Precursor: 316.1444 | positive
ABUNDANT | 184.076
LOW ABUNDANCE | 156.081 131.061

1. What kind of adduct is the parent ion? [M+H]+
2. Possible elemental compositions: C20H17N3O (-0.1 ppm), C12H19ClFN7 (-1.0 ppm), C10H26N3O4PS (-3.3 ppm), C10H23FN3O5P (+3.8 ppm); 19 CHNOPSFCl formulas within 5 ppm
3. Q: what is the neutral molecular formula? C20H17N3O
4. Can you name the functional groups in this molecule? amide; benzene ring; pyridine; indole
5. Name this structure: N-(1H-indol-7-yl)-3-(quinolin-2-yl)propanamide
6. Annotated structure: O=C(CCc1ccc2ccccc2n1)Nc1cccc2cc[nH]c12
7. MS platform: Orbitrap ID-X
8. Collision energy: NCE 30%
